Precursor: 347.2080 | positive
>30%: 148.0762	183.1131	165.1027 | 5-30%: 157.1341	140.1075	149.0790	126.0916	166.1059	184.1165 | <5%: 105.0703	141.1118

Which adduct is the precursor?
[M+H]+
Candidate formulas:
C18H26N4O3 (+0.7 ppm), C13H29F3N4OS (-2.0 ppm), C16H31N2O4P (-4.1 ppm), C17H31ClN2O3 (-4.6 ppm); 28 CHNOPSFCl formulas within 10 ppm
Give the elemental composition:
C18H26N4O3
Rings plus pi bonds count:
8
Please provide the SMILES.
C1(C(=O)NC)CCC(NC(=O)NCc2ccc(CC(N)=O)cc2)CC1
Instrument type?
Bruker timsTOF Pro 2
Energy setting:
20 eV
CCS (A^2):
182.6
